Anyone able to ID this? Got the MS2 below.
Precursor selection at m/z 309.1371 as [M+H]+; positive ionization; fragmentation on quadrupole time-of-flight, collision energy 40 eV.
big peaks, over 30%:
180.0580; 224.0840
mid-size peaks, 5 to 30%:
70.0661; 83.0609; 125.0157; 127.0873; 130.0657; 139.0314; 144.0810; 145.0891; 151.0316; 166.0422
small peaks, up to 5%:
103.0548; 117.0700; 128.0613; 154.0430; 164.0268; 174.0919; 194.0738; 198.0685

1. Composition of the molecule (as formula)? C16H21ClN2O2
2. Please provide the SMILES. CC(C(=O)NC1CC1)N1CCOC(c2ccccc2Cl)C1
